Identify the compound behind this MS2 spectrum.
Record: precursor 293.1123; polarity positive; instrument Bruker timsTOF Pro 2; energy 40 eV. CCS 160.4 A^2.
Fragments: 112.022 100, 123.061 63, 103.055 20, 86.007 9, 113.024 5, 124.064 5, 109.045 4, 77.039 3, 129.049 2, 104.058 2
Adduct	[M+H]+
Formula	C15H17FN2OS
Smiles	CC(CC(=O)NC(C)c1nccs1)c1ccc(F)cc1
Name	3-(4-fluorophenyl)-N-[(1S)-1-(1,3-thiazol-2-yl)ethyl]butanamide
